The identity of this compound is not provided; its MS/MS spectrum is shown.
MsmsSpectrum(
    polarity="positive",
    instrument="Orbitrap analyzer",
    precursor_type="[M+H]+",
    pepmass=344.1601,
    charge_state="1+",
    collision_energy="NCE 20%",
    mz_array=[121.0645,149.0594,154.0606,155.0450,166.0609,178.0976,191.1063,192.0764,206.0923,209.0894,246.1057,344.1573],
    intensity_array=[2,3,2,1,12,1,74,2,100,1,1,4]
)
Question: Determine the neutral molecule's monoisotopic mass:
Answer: 343.1532
Question: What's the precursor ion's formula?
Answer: C18H22N3O4+
Question: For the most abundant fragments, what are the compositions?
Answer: 206.0923 C10H12N3O2+; 191.1063 C12H15O2+; 166.0609 C7H8N3O2+
Question: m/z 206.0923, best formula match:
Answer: C10H12N3O2+
Question: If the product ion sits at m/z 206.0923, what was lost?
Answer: C8H10O2
Question: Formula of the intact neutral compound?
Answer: C18H21N3O4
Question: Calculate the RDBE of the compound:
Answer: 10
Question: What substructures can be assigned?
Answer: amide; methoxy; benzene ring; pyrrolidine; pyrimidine
Question: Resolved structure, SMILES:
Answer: COc1ccc(OC)c(C2CCCN2C(=O)c2ccnc(OC)n2)c1
